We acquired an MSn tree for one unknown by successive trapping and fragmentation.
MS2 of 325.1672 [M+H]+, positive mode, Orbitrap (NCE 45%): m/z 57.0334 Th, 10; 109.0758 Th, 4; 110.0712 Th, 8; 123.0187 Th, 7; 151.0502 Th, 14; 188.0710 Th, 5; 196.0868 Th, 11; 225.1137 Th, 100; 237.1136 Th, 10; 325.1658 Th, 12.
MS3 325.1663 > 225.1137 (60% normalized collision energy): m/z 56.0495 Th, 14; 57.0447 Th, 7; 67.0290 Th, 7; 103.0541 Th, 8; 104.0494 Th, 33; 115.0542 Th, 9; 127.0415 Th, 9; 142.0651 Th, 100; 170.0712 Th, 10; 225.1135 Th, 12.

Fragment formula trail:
C17H26ClN2O2+ -(C5H8O2)-> C12H18ClN2+
1. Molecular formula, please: C17H25ClN2O2
2. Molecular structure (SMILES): CC(C)CNC(=O)N1CCC(C(O)c2ccc(Cl)cc2)CC1
